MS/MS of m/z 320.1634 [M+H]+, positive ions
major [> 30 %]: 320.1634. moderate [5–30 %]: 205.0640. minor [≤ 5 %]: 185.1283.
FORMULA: C13H25N3O4S
SMILES: C1COCC(C)(C)N1CCNC(=O)N1CCS(=O)(=O)CC1
INSTRUMENT: Orbitrap ID-X
COLLISION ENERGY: 20% (normalized)
